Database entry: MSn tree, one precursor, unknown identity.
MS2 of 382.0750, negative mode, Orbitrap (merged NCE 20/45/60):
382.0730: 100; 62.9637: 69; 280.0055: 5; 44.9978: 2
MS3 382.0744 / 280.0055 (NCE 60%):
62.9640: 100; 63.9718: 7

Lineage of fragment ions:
C15H23Cl2NO4P-, minus C5H10O2 gives C10H13Cl2NO2P-
Note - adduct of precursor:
[M-H]-
Which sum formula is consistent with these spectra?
C15H24Cl2NO4P
Structural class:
Halobenzenes
Which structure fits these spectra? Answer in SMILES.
CCOC(OCC)P(=O)(O)CCCNCc1ccc(Cl)c(Cl)c1
